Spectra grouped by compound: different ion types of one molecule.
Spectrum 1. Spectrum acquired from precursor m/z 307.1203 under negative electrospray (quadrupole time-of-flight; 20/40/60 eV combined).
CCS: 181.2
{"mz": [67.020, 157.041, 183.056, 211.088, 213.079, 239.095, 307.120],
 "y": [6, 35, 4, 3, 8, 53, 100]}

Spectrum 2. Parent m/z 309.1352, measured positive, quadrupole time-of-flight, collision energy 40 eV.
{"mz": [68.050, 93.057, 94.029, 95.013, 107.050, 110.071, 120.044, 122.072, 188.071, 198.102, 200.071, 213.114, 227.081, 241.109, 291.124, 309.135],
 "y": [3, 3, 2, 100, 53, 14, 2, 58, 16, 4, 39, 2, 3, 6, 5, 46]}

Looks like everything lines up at 308.1276 from 307.1203 as [M-H]-, 308.1279 from 309.1352 as [M+H]+ neutral.
Formula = C17H16N4O2
Fragments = from the [M-H]- precursor, 239.095 C13H11N4O-, 213.079 C11H9N4O-, 67.020 C4H3O-
Smiles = O=C(Nc1ccc(Cc2nnc3n2CCC3)cc1)c1ccco1
